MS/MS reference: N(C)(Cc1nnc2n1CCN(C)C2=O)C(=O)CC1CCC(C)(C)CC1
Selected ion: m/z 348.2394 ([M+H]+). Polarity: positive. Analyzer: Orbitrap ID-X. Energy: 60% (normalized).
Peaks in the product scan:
Product m/z:
41.039 44.049 55.054 57.070 58.065 69.070 83.085 111.055 125.132 128.082 153.077 348.239
abundance:
0.031 0.667 0.105 0.146 0.075 1.000 0.290 0.071 0.037 0.208 0.989 0.047
